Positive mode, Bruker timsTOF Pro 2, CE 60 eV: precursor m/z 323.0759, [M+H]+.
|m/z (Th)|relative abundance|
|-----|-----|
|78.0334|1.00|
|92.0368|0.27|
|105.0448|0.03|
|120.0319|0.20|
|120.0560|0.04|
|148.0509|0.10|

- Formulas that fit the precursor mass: C13H16F2O5S (-0.1 ppm), C14H9F3N4O2 (+2.7 ppm), C13H14ClF3N2O2 (-3.0 ppm); 85 CHNOPSFCl formulas within 10 ppm
- Molecular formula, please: C14H9F3N4O2
- What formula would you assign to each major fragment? 148.0509 C7H6N3O+, 120.0560 C6H6N3+
- Functional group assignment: amide, benzene ring, pyridine, aryl fluoride
- Structure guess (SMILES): O=C(Cn1nc2ccccn2c1=O)Nc1ccc(F)c(F)c1F
